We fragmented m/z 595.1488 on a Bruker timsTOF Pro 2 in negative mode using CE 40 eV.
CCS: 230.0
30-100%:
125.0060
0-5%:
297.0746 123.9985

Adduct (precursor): [2M-H]-
Elemental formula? C16H14N2O2S
Key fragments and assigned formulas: 125.0060 C6H5OS-
IHD? 11
Suggested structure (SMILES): Oc1ccccc1SCc1nnc(Cc2ccccc2)o1
